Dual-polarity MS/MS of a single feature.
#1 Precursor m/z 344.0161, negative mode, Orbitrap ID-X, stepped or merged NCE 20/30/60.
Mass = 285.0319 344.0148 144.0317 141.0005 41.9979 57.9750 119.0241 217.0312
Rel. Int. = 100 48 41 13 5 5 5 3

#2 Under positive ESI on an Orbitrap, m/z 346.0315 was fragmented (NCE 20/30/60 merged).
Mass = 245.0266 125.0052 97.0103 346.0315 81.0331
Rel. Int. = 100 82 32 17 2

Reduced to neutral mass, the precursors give 345.0234 from 344.0161 as [M-H]-, 345.0242 from 346.0315 as [M+H]+.
{"formula": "C15H11N3O3S2", "fragments": "from the [M+H]+ precursor, 245.0266 C13H9O3S+, 125.0052 C6H5OS+, 97.0103 C5H5S+", "smiles": "O=C(Nc1nncs1)c1ccc(S(=O)(=O)c2ccccc2)cc1"}
